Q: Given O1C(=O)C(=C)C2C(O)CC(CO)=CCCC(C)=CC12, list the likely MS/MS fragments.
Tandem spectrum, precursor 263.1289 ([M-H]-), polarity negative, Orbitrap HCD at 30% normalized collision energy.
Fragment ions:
57.034 (34, C3H5O-), 81.034 (39), 83.050 (29), 84.021 (100), 85.029 (54), 99.045 (65), 201.128 (39, C14H17O-), 219.138 (32, C14H19O2-)
